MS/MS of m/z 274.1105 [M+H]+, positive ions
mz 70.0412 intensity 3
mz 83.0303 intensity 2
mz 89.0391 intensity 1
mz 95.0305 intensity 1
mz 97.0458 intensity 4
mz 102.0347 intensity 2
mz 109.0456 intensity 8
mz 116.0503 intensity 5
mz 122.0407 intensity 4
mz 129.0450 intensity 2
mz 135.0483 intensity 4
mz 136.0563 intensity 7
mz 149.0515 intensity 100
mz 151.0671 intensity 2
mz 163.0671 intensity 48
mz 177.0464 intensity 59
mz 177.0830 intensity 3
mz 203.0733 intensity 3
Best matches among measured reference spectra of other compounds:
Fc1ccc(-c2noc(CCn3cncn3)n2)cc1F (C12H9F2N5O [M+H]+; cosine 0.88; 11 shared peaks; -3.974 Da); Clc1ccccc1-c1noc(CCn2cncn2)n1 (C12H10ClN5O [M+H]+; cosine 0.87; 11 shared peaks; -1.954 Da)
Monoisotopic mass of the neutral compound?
273.1026
Composition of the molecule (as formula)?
C13H12FN5O
Formula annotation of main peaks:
177.0464 C9H6FN2O+, 163.0671 C9H8FN2+, 149.0515 C8H6FN2+, 109.0456 C7H6F+, 97.0458 C6H6F+
Signature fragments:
109.0456 = fluorobenzyl
Ring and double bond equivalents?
10
Enter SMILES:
Cc1ccc(-c2noc(CCn3cncn3)n2)c(F)c1
Instrument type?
Bruker timsTOF Pro 2
Collision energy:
40 eV
Collision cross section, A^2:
163.6
